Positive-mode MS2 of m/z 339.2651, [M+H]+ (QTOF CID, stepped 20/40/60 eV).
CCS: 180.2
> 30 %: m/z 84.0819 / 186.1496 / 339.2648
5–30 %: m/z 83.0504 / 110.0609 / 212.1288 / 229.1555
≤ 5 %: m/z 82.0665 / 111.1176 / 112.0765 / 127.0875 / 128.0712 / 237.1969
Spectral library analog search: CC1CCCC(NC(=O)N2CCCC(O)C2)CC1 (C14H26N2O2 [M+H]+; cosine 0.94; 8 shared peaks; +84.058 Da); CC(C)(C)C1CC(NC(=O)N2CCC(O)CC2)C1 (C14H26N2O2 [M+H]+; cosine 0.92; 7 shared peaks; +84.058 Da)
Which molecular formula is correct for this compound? C19H34N2O3
Best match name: N-(2-ethylcyclohexyl)-4-[(oxolan-3-yl)methoxy]piperidine-1-carboxamide
Structure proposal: CCC1CCCCC1NC(=O)N1CCC(OCC2CCOC2)CC1
